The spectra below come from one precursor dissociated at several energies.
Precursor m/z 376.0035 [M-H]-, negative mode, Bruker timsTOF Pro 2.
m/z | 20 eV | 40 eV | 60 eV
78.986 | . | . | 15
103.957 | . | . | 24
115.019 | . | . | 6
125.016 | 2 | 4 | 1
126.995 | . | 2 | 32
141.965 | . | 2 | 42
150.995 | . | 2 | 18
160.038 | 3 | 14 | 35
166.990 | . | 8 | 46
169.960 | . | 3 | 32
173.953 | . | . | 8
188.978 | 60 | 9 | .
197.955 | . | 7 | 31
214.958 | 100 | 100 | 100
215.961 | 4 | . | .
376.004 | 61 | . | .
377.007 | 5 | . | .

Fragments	214.958 C8H4ClO3S-, 188.978 C7H6ClO2S-, 169.960 C7H3ClOS-, 160.038 C7H5F3N-, 141.965 C6H3ClS-, 103.957 C2O3S-, 78.986 CH3O2S-
Formula	C15H11ClF3NO3S
Smiles	O=C(CS(=O)(=O)c1ccc(Cl)cc1)Nc1ccc(C(F)(F)F)cc1
